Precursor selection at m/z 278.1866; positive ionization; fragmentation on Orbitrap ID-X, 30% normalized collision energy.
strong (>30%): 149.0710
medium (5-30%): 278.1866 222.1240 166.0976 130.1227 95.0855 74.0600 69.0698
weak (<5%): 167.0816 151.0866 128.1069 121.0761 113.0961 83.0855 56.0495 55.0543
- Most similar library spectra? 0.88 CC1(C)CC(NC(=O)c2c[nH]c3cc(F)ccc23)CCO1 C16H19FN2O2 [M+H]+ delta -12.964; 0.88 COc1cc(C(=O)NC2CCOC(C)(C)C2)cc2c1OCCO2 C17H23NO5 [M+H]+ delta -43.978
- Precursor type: [M+H]+
- Which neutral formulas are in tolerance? C15H23N3O2 (+1.1 ppm), C12H24FN3O3 (-3.1 ppm), C10H24ClN7 (+4.2 ppm), C13H28NO3P (-4.9 ppm); 5 CHNOPSFCl formulas within 5 ppm
- What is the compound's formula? C15H23N3O2
- Peak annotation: 166.0976 C8H12N3O+; 149.0710 C8H9N2O+; 130.1227 C7H16NO+; 95.0855 C7H11+; 74.0600 C3H8NO+
- Propose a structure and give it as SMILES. CC(C)c1ncncc1C(=O)NC1CCOC(C)(C)C1
